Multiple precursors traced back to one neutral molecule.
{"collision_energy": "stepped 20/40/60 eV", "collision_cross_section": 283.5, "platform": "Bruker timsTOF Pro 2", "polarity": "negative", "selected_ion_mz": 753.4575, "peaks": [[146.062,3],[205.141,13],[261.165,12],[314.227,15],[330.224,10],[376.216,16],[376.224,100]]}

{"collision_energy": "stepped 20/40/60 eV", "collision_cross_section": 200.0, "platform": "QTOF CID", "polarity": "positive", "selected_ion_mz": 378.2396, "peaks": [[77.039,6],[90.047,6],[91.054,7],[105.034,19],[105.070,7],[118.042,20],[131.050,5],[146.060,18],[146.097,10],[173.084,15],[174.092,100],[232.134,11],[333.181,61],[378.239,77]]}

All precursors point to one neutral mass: 377.2324 from 753.4575 as [2M-H]-, 377.2323 from 378.2396 as [M+H]+.
Formula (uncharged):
C20H31N3O4
What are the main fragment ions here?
from the [M+H]+ precursor, 333.181 C18H25N2O4+, 174.092 C11H12NO+, 173.084 C11H11NO+, 146.060 C9H8NO+, 105.034 C7H5O+
Any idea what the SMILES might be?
CC1CN(Cc2ccc(C(=O)N(CCN(C)C)CC(=O)O)cc2)CC(C)O1
